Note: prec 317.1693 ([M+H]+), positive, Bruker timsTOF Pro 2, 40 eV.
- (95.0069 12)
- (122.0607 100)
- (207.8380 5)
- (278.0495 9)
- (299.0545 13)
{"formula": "C18H24N2OS", "fragments": "122.0607 C7H8NO+", "smiles": "Cc1cc(C(=O)NCCSc2ccccc2)c(C)n1C(C)C", "name": "2,5-dimethyl-N-[2-(phenylsulfanyl)ethyl]-1-(propan-2-yl)-1H-pyrrole-3-carboxamide"}
